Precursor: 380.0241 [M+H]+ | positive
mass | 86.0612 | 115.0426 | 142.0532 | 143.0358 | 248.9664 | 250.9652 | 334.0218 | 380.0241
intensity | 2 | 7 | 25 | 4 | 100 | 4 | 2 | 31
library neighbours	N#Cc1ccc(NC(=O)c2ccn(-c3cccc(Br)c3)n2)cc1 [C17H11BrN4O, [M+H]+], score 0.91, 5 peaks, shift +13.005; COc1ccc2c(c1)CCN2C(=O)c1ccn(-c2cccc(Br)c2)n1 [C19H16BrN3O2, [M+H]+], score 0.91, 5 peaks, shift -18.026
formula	C15H14BrN3O4
precursor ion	C15H15BrN3O4+
smiles	O=C(O)C1CN(C(=O)c2ccn(-c3cccc(Br)c3)n2)CCO1
instrument	Bruker timsTOF Pro 2
collision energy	20/40/60 eV combined
ccs	245.2
